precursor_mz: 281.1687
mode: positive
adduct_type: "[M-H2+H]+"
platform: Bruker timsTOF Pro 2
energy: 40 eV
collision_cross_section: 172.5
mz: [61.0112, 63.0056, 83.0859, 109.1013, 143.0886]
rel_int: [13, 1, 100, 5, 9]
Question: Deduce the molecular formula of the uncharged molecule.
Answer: C15H26N2OS
Question: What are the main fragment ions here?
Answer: 143.0886 C8H15S+, 109.1013 C8H13+, 83.0859 C6H11+, 61.0112 C2H5S+
Question: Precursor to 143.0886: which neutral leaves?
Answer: C7H10N2O
Question: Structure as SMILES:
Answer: O=C1CC2(CCN(CCSC3CCCCC3)C2)CN1
Question: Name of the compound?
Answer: 7-[2-(cyclohexylsulfanyl)ethyl]-2,7-diazaspiro[4.4]nonan-3-one
